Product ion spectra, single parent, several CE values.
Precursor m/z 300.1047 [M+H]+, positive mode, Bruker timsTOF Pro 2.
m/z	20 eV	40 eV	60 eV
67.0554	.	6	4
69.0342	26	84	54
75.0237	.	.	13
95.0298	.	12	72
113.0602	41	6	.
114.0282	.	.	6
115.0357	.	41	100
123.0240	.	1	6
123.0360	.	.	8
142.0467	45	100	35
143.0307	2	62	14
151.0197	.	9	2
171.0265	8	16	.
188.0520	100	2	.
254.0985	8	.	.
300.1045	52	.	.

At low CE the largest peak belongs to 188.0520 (C8H8F2NO2+); by high CE, 115.0357 (C6H5F2+) is largest.
1. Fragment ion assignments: 188.0520 C8H8F2NO2+, 171.0265 C8H5F2O2+, 143.0307 C7H5F2O+, 142.0467 C7H6F2N+, 115.0357 C6H5F2+, 113.0602 C6H9O2+, 69.0342 C4H5O+
2. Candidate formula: C14H15F2NO4
3. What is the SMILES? O1CCC(CC(=O)NC(C(=O)O)c2cc(F)ccc2F)C1
